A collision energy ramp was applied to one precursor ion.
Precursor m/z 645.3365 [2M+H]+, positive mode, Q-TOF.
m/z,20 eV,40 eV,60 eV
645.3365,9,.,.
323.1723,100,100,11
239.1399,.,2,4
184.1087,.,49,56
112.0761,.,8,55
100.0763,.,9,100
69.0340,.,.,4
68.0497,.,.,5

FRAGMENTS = 184.1087 C8H14N3O2+; 112.0761 C6H10NO+; 100.0763 C5H10NO+
FORMULA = C15H22N4O4
SMILES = COC1CC(c2nc(C)no2)N(C(=O)C2CC(C)CC(=O)N2)C1
